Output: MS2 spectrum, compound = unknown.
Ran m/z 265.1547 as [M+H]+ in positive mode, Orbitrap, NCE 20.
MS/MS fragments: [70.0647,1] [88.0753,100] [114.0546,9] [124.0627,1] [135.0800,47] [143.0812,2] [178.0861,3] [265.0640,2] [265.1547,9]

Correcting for [M+H]+, the parent compound comes out at 265.1547 - 1.0073 = 264.1474 Da.
6 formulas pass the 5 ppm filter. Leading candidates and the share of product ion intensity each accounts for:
C14H20N2O3 +0.1 ppm, 100%
C7H20N8OS -2.5 ppm, 65%
C8H21N6O2P +4.0 ppm, 100%
C11H21FN2O4 -4.2 ppm, 69%
Equal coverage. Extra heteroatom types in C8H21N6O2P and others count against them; C14H20N2O3 stands (+0.1 ppm, RDBE 6).
Reading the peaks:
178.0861 C10H12NO2+, loss of morpholine (C4H9NO)
135.0800 C9H11O+, loss of C5H10N2O2
114.0546 C5H8NO2+, loss of C9H13NO
88.0753 C4H10NO+, loss of C10H11NO2
Substructures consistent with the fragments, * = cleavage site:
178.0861 *C(=O)NCc1cc(C)cc(OC)c1
135.0800 *Cc1cc(C)cc(OC)c1
114.0546 *C(=O)N1CCOCC1
88.0753 *N1CCOCC1
Confirmed: COc1cc(C)cc(CNC(=O)N2CCOCC2)c1 (C14H20N2O3).
